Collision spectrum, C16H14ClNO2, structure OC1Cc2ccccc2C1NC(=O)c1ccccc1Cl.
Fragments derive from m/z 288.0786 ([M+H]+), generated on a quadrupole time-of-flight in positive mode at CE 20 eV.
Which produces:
large (30-100%):
133.0649 [C9H9O+] 156.0223
medium (5-30%):
138.9964
small (0-5%):
105.0686 [C8H9+] 115.0533 [C9H7+] 176.0871
Collision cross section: 160.9
